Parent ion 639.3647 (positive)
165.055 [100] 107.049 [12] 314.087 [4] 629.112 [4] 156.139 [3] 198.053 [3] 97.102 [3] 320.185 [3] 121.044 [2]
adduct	[2M+H]+
neutral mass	319.1784
formula	C18H25NO4
groups	carboxylic acid, amide, benzene ring
smiles	c1(OCC(=O)O)ccc(CN(C)C(=O)C2CCCCCC2)cc1
name	2-{4-[(1-cycloheptyl-N-methylformamido)methyl]phenoxy}acetic acid
instrument	Bruker timsTOF Pro 2
collision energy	60 eV
ccs	237.5
